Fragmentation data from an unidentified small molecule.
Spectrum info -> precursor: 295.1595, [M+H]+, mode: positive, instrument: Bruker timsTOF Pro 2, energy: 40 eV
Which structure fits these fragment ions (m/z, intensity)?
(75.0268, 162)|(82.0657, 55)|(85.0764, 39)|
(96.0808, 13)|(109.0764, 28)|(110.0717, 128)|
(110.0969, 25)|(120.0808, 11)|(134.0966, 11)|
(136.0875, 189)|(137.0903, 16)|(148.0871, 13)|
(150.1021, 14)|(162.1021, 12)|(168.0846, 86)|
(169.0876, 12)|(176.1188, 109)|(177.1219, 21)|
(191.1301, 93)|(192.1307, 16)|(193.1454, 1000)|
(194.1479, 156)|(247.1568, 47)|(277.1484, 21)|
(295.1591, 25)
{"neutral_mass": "294.1514", "precursor_ion": "C14H23N4OS+", "fragments": "193.1454 C10H17N4+, 176.1188 C10H14N3+, 136.0875 C7H10N3+, 110.0717 C5H8N3+, 75.0268 C3H7S+", "formula": "C14H22N4OS", "rdbe": "6", "groups": "amide, thioether, piperidine", "smiles": "CSC(C)C(=O)N1CCC(c2nnc3n2CCC3)CC1", "name": "2-(methylsulfanyl)-1-(4-{5H,6H,7H-pyrrolo[2,1-c][1,2,4]triazol-3-yl}piperidin-1-yl)propan-1-one"}
